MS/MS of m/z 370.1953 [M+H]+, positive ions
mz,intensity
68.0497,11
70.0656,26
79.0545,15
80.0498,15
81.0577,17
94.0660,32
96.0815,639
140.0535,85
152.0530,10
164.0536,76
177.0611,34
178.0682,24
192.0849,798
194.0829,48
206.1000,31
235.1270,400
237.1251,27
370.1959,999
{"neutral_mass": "369.1875", "formula": "C21H27N3OS", "fragments": "235.1270 C13H19N2S+, 192.0849 C11H14NS+, 164.0536 C9H10NS+, 140.0535 C7H10NS+, 96.0815 C6H10N+", "rdbe": "10", "smiles": "c1(C)ccccc1NC(=O)CN1CCC(c2nc3c(s2)CCCC3)CC1", "name": "N-(2-methylphenyl)-2-[4-(4,5,6,7-tetrahydro-1,3-benzothiazol-2-yl)piperidin-1-yl]acetamide", "instrument": "Bruker timsTOF Pro 2", "collision_energy": "stepped 20/40/60 eV", "ccs": "192.4"}
